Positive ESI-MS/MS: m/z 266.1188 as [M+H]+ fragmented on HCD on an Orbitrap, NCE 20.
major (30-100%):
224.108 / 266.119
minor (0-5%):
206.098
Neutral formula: C14H16FNO3. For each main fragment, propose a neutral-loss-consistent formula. 224.108 C12H15FNO2+; 206.098 C12H13FNO+. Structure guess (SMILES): CC(=O)N1CCC(C(=O)c2cc(F)ccc2O)CC1.
